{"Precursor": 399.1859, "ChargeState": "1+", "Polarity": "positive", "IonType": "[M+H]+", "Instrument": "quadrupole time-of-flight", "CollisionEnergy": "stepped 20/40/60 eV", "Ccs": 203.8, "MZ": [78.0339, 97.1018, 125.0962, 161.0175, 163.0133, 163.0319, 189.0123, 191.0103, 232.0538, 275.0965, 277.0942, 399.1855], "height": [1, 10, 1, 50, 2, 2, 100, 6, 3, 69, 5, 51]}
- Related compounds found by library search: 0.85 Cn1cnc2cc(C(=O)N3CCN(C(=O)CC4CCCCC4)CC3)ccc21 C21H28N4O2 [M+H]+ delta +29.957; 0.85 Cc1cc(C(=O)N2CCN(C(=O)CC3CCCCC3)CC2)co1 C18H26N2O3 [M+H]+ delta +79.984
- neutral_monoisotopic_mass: 398.1776
- What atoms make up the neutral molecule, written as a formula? C21H26N4O2S
- Formula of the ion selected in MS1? C21H27N4O2S+
- Assign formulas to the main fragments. 275.0965 C13H15N4OS+, 189.0123 C9H5N2OS+, 161.0175 C8H5N2S+
- Structural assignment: O=C(CC1CCCCC1)N1CCN(C(=O)c2cnc(-c3ccccn3)s2)CC1
